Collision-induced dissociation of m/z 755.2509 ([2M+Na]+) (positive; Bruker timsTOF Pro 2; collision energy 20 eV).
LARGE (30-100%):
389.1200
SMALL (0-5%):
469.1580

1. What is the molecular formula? C17H17F3N4O2
2. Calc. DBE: 10
